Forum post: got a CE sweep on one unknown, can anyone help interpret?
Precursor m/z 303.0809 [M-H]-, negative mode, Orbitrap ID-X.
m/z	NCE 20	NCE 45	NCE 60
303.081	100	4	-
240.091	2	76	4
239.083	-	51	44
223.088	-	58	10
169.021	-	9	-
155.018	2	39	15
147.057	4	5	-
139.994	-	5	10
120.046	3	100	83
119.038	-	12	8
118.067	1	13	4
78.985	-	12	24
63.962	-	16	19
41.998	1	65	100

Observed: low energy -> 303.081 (C15H15N2O3S-) base peak; high energy -> 41.998 (CNO-) base peak.
FRAGMENTS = 223.088 C14H11N2O-, 155.018 C7H7O2S-, 139.994 C6H4O2S-, 120.046 C7H6NO-, 119.038 C7H5NO-, 118.067 C8H8N-, 78.985 CH3O2S-, 63.962 O2S-
FORMULA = C15H16N2O3S
SMILES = c1cc(S(C)(=O)=O)ccc1NCc1ccc(C(N)=O)cc1
